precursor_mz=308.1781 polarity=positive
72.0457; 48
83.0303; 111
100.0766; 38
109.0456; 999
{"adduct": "[M+H]+", "neutral_mass": "307.1696", "candidate_formulas": "C13H23F2N3O3 (+0.2 ppm), C16H25N3OS (-3.3 ppm), C16H22FN3O2 (+4.0 ppm); 19 CHNOPSFCl formulas within 10 ppm", "formula": "C16H22FN3O2", "fragments": "109.0456 C7H6F+; 100.0766 C5H10NO+; 72.0457 C3H6NO+", "diagnostic_ions": "109.0456 = fluorobenzyl", "groups": "amide, urea, benzene ring, aryl fluoride", "smiles": "C1CC1N(Cc1ccccc1F)C(=O)NCCC(=O)N(C)C", "name": "3-({cyclopropyl[(2-fluorophenyl)methyl]carbamoyl}amino)-N,N-dimethylpropanamide", "instrument": "Bruker timsTOF Pro 2", "collision_energy": "60 eV", "ccs": "171.2"}
